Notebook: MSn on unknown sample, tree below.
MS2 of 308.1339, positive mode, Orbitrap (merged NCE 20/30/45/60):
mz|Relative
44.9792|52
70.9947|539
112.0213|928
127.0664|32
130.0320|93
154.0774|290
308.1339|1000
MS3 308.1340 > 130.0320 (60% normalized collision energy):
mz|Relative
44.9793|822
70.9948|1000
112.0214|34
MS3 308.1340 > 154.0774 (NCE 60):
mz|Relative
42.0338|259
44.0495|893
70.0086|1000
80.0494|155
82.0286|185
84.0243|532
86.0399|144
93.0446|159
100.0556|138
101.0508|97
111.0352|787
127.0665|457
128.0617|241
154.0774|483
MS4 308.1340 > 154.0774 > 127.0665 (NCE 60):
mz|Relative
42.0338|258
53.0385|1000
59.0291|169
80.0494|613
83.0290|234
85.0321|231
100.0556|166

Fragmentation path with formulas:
C14H19FN5S+ -(C7H10N2S)-> C7H9FN3+ -(CHN)-> C6H8FN2+
- Give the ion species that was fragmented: [M+H]+
- Molecular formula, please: C14H18FN5S
- Structure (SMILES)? Cc1nc(CN2CCN(c3ncnc(C)c3F)CC2)cs1
